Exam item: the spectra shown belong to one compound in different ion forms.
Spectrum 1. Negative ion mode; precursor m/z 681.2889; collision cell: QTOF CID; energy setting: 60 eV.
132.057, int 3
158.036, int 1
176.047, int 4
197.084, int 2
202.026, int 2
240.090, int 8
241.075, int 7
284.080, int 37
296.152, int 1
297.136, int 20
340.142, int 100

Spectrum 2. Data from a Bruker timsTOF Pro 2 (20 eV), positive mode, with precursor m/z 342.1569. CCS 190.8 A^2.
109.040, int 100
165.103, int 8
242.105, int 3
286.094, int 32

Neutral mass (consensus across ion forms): 341.1481 from 681.2889 as [2M-H]-, 341.1496 from 342.1569 as [M+H]+
Formula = C17H19N5O3
Fragments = from the [M+H]+ precursor, 286.094 C13H12N5O3+, 165.103 C9H13N2O+, 109.040 C5H5N2O+
Smiles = Cc1cc(C(=O)Nc2cccc(-c3noc(=O)[nH]3)c2)nn1C(C)(C)C
